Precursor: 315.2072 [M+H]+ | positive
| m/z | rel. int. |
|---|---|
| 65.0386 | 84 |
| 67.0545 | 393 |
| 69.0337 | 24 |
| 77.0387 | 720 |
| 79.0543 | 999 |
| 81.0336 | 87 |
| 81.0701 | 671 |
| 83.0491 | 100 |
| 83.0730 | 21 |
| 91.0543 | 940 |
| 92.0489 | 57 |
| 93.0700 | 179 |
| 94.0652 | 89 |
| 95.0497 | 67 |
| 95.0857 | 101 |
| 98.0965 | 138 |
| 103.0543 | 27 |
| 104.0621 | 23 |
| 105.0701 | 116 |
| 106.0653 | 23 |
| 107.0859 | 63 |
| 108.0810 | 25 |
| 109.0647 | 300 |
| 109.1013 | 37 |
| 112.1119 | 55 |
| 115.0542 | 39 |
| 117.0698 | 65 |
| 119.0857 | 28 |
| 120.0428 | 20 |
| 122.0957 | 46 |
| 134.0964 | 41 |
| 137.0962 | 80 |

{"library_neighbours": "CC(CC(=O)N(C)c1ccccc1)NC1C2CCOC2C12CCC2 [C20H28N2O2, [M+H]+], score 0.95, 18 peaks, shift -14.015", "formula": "C19H26N2O2", "precursor_ion": "C19H27N2O2+", "fragments": "91.0543 C7H7+, 79.0543 C6H7+, 77.0387 C6H5+", "diagnostic_ions": "77.0387 = phenyl", "smiles": "CC(CC(=O)Nc1ccccc1)NC1C2CCOC2C12CCC2", "instrument": "Bruker timsTOF Pro 2", "collision_energy": "60 eV", "ccs": "180.4"}
